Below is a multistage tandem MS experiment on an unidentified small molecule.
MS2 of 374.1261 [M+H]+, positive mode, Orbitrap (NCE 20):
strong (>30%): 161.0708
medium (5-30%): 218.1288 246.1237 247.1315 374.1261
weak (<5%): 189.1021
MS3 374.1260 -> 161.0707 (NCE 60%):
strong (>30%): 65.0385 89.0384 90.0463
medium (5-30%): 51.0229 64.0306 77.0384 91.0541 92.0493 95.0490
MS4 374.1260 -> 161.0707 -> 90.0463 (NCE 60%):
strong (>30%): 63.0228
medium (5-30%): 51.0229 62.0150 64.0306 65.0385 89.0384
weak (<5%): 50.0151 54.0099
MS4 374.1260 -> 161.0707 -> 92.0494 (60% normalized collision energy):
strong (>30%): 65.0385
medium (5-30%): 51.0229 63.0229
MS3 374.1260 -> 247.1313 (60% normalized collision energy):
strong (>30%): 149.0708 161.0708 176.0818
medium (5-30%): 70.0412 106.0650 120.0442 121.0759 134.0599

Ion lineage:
C19H21ClN3O3+ -(C10H12ClNO2)-> C9H9N2O+
C19H21ClN3O3+ -(C6H4ClO)-> C13H17N3O2+
- Molecular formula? C19H20ClN3O3
- Output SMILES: Cn1nc(CNC(=O)C(C)(C)Oc2ccc(Cl)cc2)cc1-c1ccco1
